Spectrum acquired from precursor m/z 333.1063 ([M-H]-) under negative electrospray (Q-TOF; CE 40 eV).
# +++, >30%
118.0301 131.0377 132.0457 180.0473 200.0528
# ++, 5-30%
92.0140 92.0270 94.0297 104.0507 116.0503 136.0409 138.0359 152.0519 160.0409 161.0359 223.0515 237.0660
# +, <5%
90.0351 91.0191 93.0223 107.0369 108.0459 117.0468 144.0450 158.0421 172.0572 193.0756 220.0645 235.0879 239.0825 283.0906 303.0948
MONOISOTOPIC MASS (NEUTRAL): 334.1129. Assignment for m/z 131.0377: C8H5NO-. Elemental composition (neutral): C17H16F2N2O3. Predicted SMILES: O=C(NC1(c2ccccc2)COC1)c1cccc(OCC(F)F)n1.
